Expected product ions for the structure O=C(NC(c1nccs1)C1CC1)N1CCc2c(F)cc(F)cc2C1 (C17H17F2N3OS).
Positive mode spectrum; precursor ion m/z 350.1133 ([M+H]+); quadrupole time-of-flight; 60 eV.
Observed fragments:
| m/z | rel. int. | ion |
|---|---|---|
| 94.0658 | 4 |  |
| 98.0065 | 20 |  |
| 99.0143 | 7 | C4H5NS+ |
| 104.0502 | 2 |  |
| 105.0579 | 8 |  |
| 111.0274 | 4 |  |
| 123.0146 | 100 |  |
| 127.0361 | 4 | C7H5F2+ |
| 133.0459 | 8 |  |
| 136.0224 | 68 |  |
| 138.0380 | 68 |  |
| 151.0358 | 4 | C9H5F2+ |
| 153.0519 | 8 | C9H7F2+ |
| 170.0783 | 3 | C9H10F2N+ |
| 178.0471 | 8 | C10H6F2N+ |
CCS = 180.7
